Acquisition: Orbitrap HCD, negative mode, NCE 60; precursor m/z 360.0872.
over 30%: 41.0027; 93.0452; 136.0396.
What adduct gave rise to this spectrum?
[M+Cl]-
What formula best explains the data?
C16H15N5O3
Precursor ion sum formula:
C16H15ClN5O3-
Major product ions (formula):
41.0027 C2HO-
What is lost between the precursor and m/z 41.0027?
C14H14ClN5O2
What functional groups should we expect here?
amide, benzene ring, imidazole
Identity:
N-(2H-1,3-BENZODIOXOL-5-YL)-3-({IMIDAZO[1,2-A]PYRAZIN-3-YL}AMINO)PROPANAMIDE
Suggested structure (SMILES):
c12ccc(NC(=O)CCNc3cnc4cnccn34)cc1OCO2
